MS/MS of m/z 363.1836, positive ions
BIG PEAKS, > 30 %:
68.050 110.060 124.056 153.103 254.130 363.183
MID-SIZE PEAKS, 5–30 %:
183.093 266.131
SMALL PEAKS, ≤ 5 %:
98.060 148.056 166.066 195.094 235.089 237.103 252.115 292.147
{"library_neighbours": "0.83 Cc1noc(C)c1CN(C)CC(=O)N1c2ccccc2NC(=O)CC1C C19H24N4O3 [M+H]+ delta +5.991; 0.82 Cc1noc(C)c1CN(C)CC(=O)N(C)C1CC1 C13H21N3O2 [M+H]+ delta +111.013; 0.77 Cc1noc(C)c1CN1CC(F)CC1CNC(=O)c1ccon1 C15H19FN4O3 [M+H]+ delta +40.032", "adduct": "[M+H]+", "candidate_formulas": "C9H25F2N8O3P (+2.2 ppm), C18H23FN4O3 (+2.5 ppm), C18H31FO2S2 (+3.8 ppm), C21H22N4O2 (+5.7 ppm), C17H27FO7 (+6.2 ppm); 63 CHNOPSFCl formulas within 10 ppm", "formula": "C18H23FN4O3", "fragments": "254.130 C12H17FN3O2+; 153.103 C8H13N2O+; 124.056 C7H7FN+; 110.060 C6H8NO+; 68.050 C4H6N+", "smiles": "Cc1noc(C)c1CN(C)CC(=O)N(CCC(N)=O)c1ccc(F)cc1", "name": "3-(2-{[(3,5-dimethyl-1,2-oxazol-4-yl)methyl](methyl)amino}-N-(4-fluorophenyl)acetamido)propanamide", "instrument": "Bruker timsTOF Pro 2", "collision_energy": "stepped 20/40/60 eV", "ccs": "182.1"}
